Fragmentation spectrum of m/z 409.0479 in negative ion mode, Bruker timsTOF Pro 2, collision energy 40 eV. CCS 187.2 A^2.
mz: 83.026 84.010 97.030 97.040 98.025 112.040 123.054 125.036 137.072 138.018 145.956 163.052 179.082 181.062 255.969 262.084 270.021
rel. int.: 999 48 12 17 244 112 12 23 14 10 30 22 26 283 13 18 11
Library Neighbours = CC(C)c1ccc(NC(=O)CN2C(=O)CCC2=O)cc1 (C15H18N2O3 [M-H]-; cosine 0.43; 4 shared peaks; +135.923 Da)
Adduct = [M-H]-
Formula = C17H16Cl2N4O4
Fragments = 181.062 C8H9N2O3-; 98.025 C4H4NO2-; 83.026 C3H3N2O-
Smiles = O=C(NC1C2CC1N(C(=O)CN1C(=O)CCC1=O)C2)c1ncc(Cl)cc1Cl
